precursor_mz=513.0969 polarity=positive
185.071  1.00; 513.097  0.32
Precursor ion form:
[M+H]+
Elemental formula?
C22H20ClF3N4O3S
Parent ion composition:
C22H21ClF3N4O3S+
Annotate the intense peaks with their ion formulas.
185.071 C11H9N2O+
Annotated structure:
Cc1ccnn1-c1ccc(C(=O)N2CCN(S(=O)(=O)c3ccc(Cl)c(C(F)(F)F)c3)CC2)cc1
Identify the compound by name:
Smurf1-IN-A01
Instrument:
Orbitrap ID-X
Which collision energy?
NCE 15
